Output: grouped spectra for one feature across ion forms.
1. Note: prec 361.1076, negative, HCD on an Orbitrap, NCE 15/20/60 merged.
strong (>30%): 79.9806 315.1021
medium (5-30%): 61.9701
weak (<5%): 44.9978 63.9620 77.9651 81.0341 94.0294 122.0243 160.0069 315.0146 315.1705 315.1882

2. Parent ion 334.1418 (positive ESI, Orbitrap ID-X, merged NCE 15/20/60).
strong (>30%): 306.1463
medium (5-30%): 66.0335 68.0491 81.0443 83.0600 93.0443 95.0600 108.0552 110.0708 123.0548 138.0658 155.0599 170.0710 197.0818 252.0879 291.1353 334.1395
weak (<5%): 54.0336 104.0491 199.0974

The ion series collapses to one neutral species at 316.1094 from 361.1076 as [M+HCOO]-; 316.1080 from 334.1418 as [M+NH4]+.
Question: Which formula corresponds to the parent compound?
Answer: C13H20N2O5S
Question: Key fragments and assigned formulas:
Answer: from the [M+NH4]+ precursor, 68.0491 C4H6N+, 66.0335 C4H4N+, 54.0336 C3H4N+
Question: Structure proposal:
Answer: CCC1(NC(=O)c2cc(S(N)(=O)=O)c(C)o2)CCOCC1
Question: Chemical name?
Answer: N-(4-ethyloxan-4-yl)-5-methyl-4-sulfamoylfuran-2-carboxamide
